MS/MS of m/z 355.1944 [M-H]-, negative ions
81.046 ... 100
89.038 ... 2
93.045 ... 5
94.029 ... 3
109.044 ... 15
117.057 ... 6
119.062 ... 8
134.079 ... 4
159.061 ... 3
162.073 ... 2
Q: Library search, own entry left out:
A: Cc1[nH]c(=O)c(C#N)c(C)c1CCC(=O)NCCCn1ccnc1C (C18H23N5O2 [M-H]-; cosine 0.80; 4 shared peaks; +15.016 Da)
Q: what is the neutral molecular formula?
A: C20H25FN4O
Q: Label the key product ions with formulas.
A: 159.061 C11H8F-; 109.044 C7H6F-; 94.029 C5H4NO-; 93.045 C5H5N2-; 81.046 C4H5N2-
Q: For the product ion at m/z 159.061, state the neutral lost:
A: C9H16N4O
Q: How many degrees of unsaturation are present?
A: 10
Q: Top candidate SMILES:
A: Cc1cc(F)ccc1C1CCN(C(=O)NC2CCc3[nH]cnc3C2)CC1
Q: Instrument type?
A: Bruker timsTOF Pro 2
Q: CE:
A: 60 eV
Q: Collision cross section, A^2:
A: 184.6
